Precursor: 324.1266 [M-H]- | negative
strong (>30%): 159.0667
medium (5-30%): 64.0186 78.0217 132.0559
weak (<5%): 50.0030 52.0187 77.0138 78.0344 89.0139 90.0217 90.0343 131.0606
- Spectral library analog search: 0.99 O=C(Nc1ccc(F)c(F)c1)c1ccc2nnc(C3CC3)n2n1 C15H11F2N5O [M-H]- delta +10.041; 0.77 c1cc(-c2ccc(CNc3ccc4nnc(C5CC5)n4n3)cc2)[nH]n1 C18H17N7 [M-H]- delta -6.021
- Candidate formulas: C17H16FN5O (0.0 ppm), C20H15N5 (+3.5 ppm), C9H23N7O2S2 (-4.9 ppm); 19 CHNOPSFCl formulas within 5 ppm
- Deduce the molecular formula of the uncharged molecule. C17H16FN5O
- Elemental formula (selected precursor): C17H15FN5O-
- Which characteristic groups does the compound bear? amide; benzene ring; aryl fluoride
- Annotation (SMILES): O=C(NCCc1ccc(F)cc1)c1ccc2nnc(C3CC3)n2n1
- MS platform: Orbitrap ID-X
- Energy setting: NCE 60
